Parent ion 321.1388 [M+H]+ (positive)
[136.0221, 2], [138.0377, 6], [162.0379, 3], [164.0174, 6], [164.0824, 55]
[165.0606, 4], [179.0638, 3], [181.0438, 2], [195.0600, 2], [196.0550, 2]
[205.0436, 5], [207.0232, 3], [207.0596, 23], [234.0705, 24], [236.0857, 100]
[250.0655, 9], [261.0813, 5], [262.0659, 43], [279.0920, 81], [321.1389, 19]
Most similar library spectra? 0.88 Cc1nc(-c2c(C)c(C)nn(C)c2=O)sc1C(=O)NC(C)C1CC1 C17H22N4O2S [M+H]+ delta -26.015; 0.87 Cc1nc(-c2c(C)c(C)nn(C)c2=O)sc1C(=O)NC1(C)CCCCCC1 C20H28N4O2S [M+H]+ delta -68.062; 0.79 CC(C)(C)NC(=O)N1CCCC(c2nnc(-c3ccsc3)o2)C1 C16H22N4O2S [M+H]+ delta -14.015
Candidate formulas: C15H20N4O2S (+2.6 ppm), C20H17FN2O (-3.0 ppm), C22H21Cl (-5.2 ppm), C14H24O6S (+6.8 ppm); 48 CHNOPSFCl formulas within 10 ppm
Provide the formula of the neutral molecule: C15H20N4O2S
Name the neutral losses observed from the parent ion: C3H6 (propene) to 279.0920
Moieties: amide, thiazole
Putative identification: 4-methyl-N-(propan-2-yl)-2-(2,5,6-trimethyl-3-oxo-2,3-dihydropyridazin-4-yl)-1,3-thiazole-5-carboxamide
What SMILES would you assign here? Cc1nc(-c2c(C)c(C)nn(C)c2=O)sc1C(=O)NC(C)C
Instrument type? Bruker timsTOF Pro 2
Which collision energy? 40 eV
CCS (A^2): 177.2
